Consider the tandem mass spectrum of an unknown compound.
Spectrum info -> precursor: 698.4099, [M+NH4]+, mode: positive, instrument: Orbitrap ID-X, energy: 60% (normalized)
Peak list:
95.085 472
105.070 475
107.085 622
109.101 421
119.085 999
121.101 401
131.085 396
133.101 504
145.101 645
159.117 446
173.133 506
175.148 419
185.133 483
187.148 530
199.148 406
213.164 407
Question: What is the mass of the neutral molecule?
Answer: 680.3772
Question: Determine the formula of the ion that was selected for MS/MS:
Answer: C36H60NO12+
Question: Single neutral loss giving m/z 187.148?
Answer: C22H41NO12
Question: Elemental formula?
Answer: C36H56O12
Question: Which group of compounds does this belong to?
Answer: Prenol lipids / Terpene glycosides
Question: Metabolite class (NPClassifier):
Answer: Terpenoids > Triterpenoids
Question: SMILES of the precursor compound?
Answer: CC1CCC2(C(=O)OC3OC(CO)C(O)C(O)C3O)CCC3(C)C(=CCC4C5(C)CC(O)C(O)C(C)(C(=O)O)C5CCC43C)C2C1(C)O
Question: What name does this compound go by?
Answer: Suavissimoside R1
Question: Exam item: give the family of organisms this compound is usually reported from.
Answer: Rosaceae
